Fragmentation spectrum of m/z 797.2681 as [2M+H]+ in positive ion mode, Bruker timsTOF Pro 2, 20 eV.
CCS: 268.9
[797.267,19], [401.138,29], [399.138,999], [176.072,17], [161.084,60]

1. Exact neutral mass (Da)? 398.1300
2. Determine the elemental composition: C21H22N2O4S
3. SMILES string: CC(=O)N1CCCc2ccc(S(=O)(=O)Nc3ccc4oc(C)c(C)c4c3)cc21
